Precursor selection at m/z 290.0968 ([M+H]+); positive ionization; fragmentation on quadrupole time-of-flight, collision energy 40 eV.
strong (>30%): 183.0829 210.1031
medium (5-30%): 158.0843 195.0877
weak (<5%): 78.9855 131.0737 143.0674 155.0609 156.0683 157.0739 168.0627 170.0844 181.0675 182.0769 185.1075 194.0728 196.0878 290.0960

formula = C14H15N3O2S
smiles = c1ccc2c(NCCS(C)(=O)=O)c(C#N)cnc2c1C
